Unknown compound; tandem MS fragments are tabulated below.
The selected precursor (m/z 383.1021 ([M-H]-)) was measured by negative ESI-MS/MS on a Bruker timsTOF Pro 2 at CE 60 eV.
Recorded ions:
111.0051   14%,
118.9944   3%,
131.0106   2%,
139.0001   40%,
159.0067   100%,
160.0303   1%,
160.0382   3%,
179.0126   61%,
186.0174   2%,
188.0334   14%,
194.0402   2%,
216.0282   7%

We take [M-H]-, so the intact neutral weighs 383.1021 + 1.0073 = 384.1094 Da.
Of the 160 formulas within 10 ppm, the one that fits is C18H16F4N2O3 (-0.9 ppm, RDBE 10).
Breaking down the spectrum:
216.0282 C9H5F3NO2-, loss of C9H10FNO
188.0334 C8H5F3NO-, loss of C10H10FNO2
179.0126 C7H3F4O-, loss of C11H12N2O2
159.0067 C7H2F3O-, loss of C11H13FN2O2
139.0001 C7HF2O-, loss of C11H14F2N2O2
So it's CCNC(=O)c1cccc(NC(=O)COc2ccc(C(F)(F)F)cc2F)c1, which fits C18H16F4N2O3.
